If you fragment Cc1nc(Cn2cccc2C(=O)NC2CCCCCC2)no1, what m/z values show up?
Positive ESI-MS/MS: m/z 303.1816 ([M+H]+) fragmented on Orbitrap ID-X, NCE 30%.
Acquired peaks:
- MZ=55.0542 y=4 label=C4H7+
- MZ=69.0447 y=21 label=C3H5N2+
- MZ=80.0494 y=10 label=C5H6N+
- MZ=95.0603 y=9 label=C5H7N2+
- MZ=97.1012 y=9 label=C7H13+
- MZ=105.0447 y=10 label=C6H5N2+
- MZ=107.0603 y=2 label=C6H7N2+
- MZ=114.1277 y=4 label=C7H16N+
- MZ=123.0553 y=2 label=C6H7N2O+
- MZ=134.0237 y=4
- MZ=162.0662 y=29 label=C8H8N3O+
- MZ=164.0819 y=72 label=C8H10N3O+
- MZ=190.0612 y=100 label=C9H8N3O2+
